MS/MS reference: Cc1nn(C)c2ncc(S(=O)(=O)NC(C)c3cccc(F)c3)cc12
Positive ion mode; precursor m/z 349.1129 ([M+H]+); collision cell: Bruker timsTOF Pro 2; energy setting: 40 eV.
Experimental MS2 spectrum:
[
123.0602; 0.02 = C8H8F+
136.0871; 0.02
138.0719; 0.07 = C8H9FN+
146.0717; 0.13 = C8H8N3+
147.0795; 0.40
164.0826; 0.04
227.0604; 1.00
229.0569; 0.06
]
Ion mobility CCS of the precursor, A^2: 172.4
